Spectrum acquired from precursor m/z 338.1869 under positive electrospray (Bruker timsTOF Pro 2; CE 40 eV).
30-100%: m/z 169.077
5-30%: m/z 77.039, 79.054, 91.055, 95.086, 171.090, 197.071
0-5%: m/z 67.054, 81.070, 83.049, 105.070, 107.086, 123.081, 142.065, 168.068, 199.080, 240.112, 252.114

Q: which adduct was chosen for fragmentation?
[M+H]+
MolecularFormula:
C20H23N3O2
Which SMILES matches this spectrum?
c1(C2CC2)nc2ccccc2nc1C(=O)NC1CCOC(C2CC2)C1
